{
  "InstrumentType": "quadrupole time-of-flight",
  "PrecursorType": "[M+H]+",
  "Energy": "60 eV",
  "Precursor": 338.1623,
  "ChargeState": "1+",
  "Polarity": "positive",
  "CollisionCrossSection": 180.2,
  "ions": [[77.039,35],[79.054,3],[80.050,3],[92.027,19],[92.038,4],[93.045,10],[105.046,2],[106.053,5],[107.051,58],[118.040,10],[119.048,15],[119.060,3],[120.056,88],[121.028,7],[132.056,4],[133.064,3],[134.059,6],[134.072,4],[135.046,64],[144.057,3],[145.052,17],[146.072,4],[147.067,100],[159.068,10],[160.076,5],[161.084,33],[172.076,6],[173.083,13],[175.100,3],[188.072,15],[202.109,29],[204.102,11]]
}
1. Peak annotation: 202.109 C10H12N5+; 161.084 C8H9N4+; 147.067 C7H7N4+; 145.052 C7H5N4+; 135.046 C8H7O2+; 120.056 C6H6N3+; 107.051 C7H7O+; 77.039 C6H5+
2. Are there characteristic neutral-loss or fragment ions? 135.046 = methylenedioxybenzyl or methoxybenzoyl; 77.039 = phenyl
3. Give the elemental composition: C18H19N5O2
4. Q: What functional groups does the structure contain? amide; methoxy; aniline nitrogen; benzene ring; piperazine; imidazole
5. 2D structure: COc1cccc(C(=O)N2CCN(c3ccc4nccn4n3)CC2)c1
